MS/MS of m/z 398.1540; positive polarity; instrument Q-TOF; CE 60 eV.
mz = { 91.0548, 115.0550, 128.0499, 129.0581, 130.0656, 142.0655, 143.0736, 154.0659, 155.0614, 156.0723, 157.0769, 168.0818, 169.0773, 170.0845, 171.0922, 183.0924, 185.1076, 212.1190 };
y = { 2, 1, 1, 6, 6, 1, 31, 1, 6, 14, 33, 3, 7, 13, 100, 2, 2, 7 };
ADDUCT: [M+H]+
FORMULA: C21H23N3O3S
SMILES: COc1ccc(C)cc1S(=O)(=O)N1CCN(c2cncc3ccccc23)CC1
